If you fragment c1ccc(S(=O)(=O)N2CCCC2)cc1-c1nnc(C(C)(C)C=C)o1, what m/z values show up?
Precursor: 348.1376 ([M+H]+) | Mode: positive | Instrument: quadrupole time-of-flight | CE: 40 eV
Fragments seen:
69.0703;28,70.0657;74,105.0338;21,
146.0475;33,147.0549;19,157.0757;21,
163.0502;19,168.9958;16,213.1024;33,
214.1102;64,280.0751;100,348.1381;34
CCS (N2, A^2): 189.8
